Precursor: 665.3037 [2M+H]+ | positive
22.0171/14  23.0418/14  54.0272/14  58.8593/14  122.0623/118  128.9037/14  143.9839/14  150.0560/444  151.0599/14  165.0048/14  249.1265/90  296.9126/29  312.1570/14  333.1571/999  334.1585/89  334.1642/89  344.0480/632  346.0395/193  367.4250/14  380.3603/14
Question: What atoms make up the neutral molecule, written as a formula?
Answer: C16H20N4O4
Question: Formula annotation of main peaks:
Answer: 150.0560 C8H8NO2+
Question: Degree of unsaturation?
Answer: 9
Question: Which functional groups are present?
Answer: amide; methoxy; pyridine; pyrrolidine
Question: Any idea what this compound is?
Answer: 3-methoxy-2-[(2R,4S)-4-methoxy-2-(3-methyl-1,2,4-oxadiazol-5-yl)pyrrolidine-1-carbonyl]-5-methylpyridine
Question: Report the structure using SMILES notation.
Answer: COc1cc(C)cnc1C(=O)N1CC(OC)CC1c1nc(C)no1
Question: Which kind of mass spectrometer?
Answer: Bruker timsTOF Pro 2
Question: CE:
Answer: 40 eV
Question: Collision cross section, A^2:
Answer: 239.9
